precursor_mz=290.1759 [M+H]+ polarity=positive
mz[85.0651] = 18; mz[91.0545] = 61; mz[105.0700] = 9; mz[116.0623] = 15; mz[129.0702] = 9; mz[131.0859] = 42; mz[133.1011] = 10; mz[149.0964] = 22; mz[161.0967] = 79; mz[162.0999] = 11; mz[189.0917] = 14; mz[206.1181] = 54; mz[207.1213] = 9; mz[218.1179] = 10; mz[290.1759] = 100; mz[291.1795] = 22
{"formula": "C17H23NO3", "precursor_ion": "C17H24NO3+", "fragments": "206.1181 C12H16NO2+; 161.0967 C11H13O+; 149.0964 C10H13O+; 131.0859 C10H11+; 91.0545 C7H7+", "diagnostic_ions": "91.0545 = benzyl/tropylium", "rdbe": "7", "smiles": "c1cc(OCC(=O)NC2CCOCC2)cc2c1CCCC2", "instrument": "Bruker timsTOF Pro 2", "collision_energy": "20/40/60 eV combined", "ccs": "176.5"}
